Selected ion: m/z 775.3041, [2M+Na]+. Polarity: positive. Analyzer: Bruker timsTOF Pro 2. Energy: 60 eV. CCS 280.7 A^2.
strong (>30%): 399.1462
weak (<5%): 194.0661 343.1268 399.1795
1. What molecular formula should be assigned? C18H24N4O3S
2. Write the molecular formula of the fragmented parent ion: C36H48N8NaO6S2+
3. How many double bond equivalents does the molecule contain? 9
